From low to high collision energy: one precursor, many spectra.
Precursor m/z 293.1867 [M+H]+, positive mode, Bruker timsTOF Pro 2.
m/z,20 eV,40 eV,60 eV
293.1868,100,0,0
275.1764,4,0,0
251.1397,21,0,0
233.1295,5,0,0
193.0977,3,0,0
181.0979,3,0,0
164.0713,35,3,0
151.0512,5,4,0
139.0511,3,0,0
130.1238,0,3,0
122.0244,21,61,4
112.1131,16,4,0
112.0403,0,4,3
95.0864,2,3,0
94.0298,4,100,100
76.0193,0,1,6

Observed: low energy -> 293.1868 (C16H25N2O3+) base peak; high energy -> 94.0298 (C5H4NO+) base peak.
What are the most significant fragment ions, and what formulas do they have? 251.1397 C13H19N2O3+; 164.0713 C9H10NO2+; 122.0244 C6H4NO2+; 112.1131 C7H14N+; 94.0298 C5H4NO+. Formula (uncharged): C16H24N2O3. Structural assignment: CC(C)Oc1ccc(C(=O)N2CCC(CO)CC2C)nc1. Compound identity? [(2S,4S)-2-methyl-1-[5-(propan-2-yloxy)pyridine-2-carbonyl]piperidin-4-yl]methanol.
